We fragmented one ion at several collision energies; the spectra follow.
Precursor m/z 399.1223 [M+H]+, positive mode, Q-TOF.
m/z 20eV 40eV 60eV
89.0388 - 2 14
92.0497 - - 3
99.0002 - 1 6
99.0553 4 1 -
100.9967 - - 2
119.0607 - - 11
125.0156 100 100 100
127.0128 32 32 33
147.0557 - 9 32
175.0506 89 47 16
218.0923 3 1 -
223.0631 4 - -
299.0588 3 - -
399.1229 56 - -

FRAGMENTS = 175.0506 C9H7N2O2+; 147.0557 C8H7N2O+; 125.0156 C7H6Cl+; 119.0607 C7H7N2+; 89.0388 C7H5+
FORMULA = C20H19ClN4O3
SMILES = Cn1c(=O)[nH]c2ccc(C(=O)N3CCN(Cc4ccc(Cl)cc4)C(=O)C3)cc21
